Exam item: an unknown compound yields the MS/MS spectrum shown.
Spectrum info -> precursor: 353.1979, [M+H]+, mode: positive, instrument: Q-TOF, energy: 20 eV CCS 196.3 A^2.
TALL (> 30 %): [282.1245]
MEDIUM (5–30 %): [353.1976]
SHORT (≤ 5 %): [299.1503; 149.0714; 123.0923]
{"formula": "C20H24N4O2", "smiles": "Cc1ccc(C(=O)NCC2CC2)cc1NC(=O)c1cnn2c1CCCC2", "name": "N-{5-[(cyclopropylmethyl)carbamoyl]-2-methylphenyl}-4H,5H,6H,7H-pyrazolo[1,5-a]pyridine-3-carboxamide"}
